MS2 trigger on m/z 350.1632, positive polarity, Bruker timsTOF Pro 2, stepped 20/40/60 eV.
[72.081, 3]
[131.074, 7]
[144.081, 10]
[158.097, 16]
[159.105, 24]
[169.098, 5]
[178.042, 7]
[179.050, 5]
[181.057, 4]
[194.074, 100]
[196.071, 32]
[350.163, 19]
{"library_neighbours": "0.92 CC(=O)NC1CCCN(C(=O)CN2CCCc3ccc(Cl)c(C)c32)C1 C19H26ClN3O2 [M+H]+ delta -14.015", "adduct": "[M+H]+", "neutral_mass": "349.1557", "candidate_formulas": "C18H24ClN3O2 (+0.6 ppm), C15H24FNO7 (+6.4 ppm), C10H25ClFN5O5 (+8.9 ppm); 53 CHNOPSFCl formulas within 10 ppm", "formula": "C18H24ClN3O2", "fragments": "194.074 C11H13ClN+; 159.105 C11H13N+; 158.097 C11H12N+", "rdbe": "8", "smiles": "Cc1c(Cl)ccc2c1N(CC(=O)NCC(=O)N1CCCC1)CCC2"}
